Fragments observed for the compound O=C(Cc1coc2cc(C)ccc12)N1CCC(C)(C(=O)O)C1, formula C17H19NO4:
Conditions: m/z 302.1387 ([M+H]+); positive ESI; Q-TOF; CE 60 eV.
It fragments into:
145.0651,999
115.0545,941
84.0809,902
91.0546,558
117.0699,360
82.0652,204
68.0497,86
67.0545,81
69.0576,64
65.0387,44
67.0416,41
112.0767,34
102.0469,29
85.0642,25
101.0384,22
92.0498,22
